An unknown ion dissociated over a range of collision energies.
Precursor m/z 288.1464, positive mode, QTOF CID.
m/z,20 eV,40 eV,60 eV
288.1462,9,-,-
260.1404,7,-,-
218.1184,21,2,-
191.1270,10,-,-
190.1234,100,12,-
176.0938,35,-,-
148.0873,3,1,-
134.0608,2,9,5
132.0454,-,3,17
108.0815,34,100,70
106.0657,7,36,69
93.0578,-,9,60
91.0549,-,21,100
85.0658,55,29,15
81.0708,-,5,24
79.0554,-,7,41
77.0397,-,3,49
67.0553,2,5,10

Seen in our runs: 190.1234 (C12H16NO+) tops the low-energy scan, 91.0549 (C7H7+) tops the high-energy scan.
ADDUCT: [M+H]+
FRAGMENTS: 218.1184 C13H16NO2+, 190.1234 C12H16NO+, 176.0938 C8H10N5+, 132.0454 C8H6NO+, 108.0815 C7H10N+, 106.0657 C7H8N+, 93.0578 C6H7N+, 91.0549 C7H7+
FORMULA: C14H17N5O2
SMILES: C(c1cccc(NC(=O)C2CCC(C)O2)c1)c1nn[nH]n1
